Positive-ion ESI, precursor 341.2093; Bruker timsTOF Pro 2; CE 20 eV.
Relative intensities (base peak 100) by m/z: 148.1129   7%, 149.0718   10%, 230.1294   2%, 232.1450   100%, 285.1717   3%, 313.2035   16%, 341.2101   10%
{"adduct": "[M+H]+", "formula": "C18H24N6O", "smiles": "O=C(c1cn2c(n1)CCCC2)N1CCCC1Cn1cc(C2CC2)nn1"}
